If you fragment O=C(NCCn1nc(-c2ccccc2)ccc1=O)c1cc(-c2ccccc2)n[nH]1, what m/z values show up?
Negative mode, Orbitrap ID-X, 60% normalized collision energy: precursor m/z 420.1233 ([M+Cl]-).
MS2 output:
strong (>30%): 171.056 [C10H7N2O-]
medium (5-30%): 41.998 [CNO-] 143.061 [C9H7N2-] 186.067 [C10H8N3O-] 212.082 [C12H10N3O-]
